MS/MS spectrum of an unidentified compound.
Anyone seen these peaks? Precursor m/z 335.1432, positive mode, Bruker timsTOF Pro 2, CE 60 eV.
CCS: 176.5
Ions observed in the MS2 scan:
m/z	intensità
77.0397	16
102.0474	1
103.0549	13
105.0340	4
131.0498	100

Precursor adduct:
[M+H]+
Assigned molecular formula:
C17H22N2O3S
Output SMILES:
O=S(=O)(C1CC1)N1CCCN(Cc2cc3ccccc3o2)CC1
Proper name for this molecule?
1-[(1-benzofuran-2-yl)methyl]-4-(cyclopropanesulfonyl)-1,4-diazepane
